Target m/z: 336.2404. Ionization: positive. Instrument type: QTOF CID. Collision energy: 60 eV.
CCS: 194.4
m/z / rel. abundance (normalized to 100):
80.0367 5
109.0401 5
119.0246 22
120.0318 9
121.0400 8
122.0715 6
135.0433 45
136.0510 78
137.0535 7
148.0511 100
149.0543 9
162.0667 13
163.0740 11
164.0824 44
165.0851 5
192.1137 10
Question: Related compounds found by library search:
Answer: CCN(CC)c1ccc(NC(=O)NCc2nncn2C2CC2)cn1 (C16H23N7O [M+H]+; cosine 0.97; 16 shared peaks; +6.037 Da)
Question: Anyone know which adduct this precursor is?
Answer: [M+H]+
Question: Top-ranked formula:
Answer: C17H29N5O2
Question: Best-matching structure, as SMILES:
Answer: c1cc(N(CC)CC)ncc1NC(=O)NC(C)C(=O)NC(C)CC
